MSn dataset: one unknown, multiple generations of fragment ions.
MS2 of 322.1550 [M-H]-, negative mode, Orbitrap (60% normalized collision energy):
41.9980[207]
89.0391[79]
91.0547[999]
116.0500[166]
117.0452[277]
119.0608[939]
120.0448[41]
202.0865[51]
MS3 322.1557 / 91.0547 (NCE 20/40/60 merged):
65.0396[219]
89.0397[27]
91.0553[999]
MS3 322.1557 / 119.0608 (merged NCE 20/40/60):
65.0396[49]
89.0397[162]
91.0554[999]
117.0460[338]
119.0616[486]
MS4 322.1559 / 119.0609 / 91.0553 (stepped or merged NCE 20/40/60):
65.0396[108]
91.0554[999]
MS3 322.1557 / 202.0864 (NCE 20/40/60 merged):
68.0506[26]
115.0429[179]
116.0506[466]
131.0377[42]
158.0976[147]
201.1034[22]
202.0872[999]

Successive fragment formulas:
C19H20N3O2-, minus C12H13NO2 gives C7H7N2-, minus N2 gives C7H7-
C19H20N3O2-, minus C7H8N2 gives C12H12NO2-
FORMULA	C19H21N3O2
SMILES	c1ccccc1C(=O)NC(C(=O)NN=Cc1ccccc1)C(C)C
